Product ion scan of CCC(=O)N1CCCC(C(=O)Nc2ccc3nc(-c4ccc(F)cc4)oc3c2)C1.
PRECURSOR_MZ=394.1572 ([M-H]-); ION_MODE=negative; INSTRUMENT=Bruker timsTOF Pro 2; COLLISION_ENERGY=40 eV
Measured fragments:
strong (>30%): 227.063 [C13H8FN2O-] 338.131 [C19H17FN3O2-]
medium (5-30%): 98.060 [C5H8NO-]
